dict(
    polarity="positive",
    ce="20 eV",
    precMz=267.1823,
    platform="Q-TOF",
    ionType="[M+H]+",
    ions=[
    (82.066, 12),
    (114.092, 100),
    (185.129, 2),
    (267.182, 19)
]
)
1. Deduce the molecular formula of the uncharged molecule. C13H22N4O2
2. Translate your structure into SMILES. COC1CC(C(=O)NCCn2cc(C)cn2)N(C)C1
